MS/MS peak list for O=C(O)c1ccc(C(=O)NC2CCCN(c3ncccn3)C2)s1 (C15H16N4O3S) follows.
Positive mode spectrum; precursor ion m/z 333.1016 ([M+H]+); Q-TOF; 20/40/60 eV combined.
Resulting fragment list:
strong (>30%): 333.103 [C15H17N4O3S+] 162.103 [C9H12N3+] 134.072 [C7H8N3+] 108.056 [C5H6N3+]
medium (5-30%): 154.980 [C6H3O3S+] 110.991 [C5H3OS+] 79.030 [C4H3N2+]
weak (<5%): 238.054 [C11H12NO3S+]
